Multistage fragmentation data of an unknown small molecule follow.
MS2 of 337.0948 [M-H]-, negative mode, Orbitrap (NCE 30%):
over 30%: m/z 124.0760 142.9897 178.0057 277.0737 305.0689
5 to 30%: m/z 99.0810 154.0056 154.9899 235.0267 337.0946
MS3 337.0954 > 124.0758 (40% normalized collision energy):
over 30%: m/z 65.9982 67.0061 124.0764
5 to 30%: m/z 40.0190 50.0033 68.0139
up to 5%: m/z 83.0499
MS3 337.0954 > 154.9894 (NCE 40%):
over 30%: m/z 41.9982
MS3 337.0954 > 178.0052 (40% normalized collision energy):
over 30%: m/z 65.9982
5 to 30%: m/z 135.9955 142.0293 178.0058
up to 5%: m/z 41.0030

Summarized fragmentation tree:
C16H18ClN2O4- -(C9H8ClNO3)-> C7H10NO-
C16H18ClN2O4- -(C7H13NO3)-> C9H5ClNO-
Formula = C16H19ClN2O4
Smiles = COC(=O)C1=NN(C(=O)c2cccc(Cl)c2)C(O)(C(C)(C)C)C1
